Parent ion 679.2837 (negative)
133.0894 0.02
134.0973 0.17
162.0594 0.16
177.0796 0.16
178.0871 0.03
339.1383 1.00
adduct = [2M-H]-
neutral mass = 340.1457
formula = C16H24N2O4S
fragments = 339.1383 C16H23N2O4S-; 162.0594 C6H12NO2S-; 134.0973 C9H12N-
groups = carboxylic acid, aniline nitrogen, sulfonamide, benzene ring
smiles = CN(c1cccc(CCC(=O)O)c1)S(=O)(=O)N1CCCCCC1
instrument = Bruker timsTOF Pro 2
collision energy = 60 eV
ccs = 247.4
